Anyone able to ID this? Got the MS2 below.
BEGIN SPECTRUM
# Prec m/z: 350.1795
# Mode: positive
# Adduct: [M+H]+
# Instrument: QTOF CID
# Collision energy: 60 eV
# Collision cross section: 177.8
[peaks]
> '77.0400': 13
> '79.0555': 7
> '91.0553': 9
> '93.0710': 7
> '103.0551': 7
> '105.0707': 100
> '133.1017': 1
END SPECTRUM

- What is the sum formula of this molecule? C19H27NO3S
- Please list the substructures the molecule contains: amide; sulfone; benzene ring
- Enter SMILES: Cc1ccc(CC(C)N(C)C(=O)C2CC23CCS(=O)(=O)CC3)cc1
